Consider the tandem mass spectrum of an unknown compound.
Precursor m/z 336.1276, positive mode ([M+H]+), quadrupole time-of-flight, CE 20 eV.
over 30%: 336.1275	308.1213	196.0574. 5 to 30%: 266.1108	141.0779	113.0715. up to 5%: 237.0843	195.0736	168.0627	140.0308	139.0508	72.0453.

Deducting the [M+H]+ adduct from the precursor gives 336.1276 - 1.0073 = 335.1203 Da.
Accurate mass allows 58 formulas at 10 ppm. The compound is C15H15F2N5O2 (+2.8 ppm, 10 rings plus double bonds).
So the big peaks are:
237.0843 C12H11F2N2O+, loss of C3H5N3O
196.0574 C10H8F2NO+, loss of C5H8N4O
113.0715 C5H9N2O+, loss of C10H7F2N3O
Substructures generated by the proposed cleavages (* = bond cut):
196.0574 *C1CC(=O)N(c2c(F)cccc2F)C1
Identity: N-[1-(2,6-difluorophenyl)-5-oxopyrrolidin-3-yl]-2-(1-methyl-1H-1,2,3-triazol-5-yl)acetamide, C15H15F2N5O2, structure Cn1nncc1CC(=O)NC1CC(=O)N(c2c(F)cccc2F)C1.
